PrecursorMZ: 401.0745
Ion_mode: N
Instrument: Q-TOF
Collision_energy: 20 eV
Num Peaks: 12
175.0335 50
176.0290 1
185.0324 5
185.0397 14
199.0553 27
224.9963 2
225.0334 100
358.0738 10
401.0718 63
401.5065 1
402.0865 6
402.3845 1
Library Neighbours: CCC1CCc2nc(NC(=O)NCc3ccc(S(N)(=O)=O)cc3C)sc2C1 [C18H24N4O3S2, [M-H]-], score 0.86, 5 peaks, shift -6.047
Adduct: [M-H]-
Candidate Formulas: C18H18N4O3S2 (-0.6 ppm), C18H24ClO4PS (-0.9 ppm), C15H20Cl2N6OS (+5.3 ppm), C13H10N10O6 (+8.2 ppm), C15H19F4O6P (-9.4 ppm); 235 CHNOPSFCl formulas within 10 ppm
Formula: C18H18N4O3S2
Fragments: 225.0334 C9H9N2O3S-; 175.0335 C9H7N2S-
Smiles: Cc1cc(S(N)(=O)=O)ccc1CNC(=O)Nc1ncc(-c2ccccc2)s1
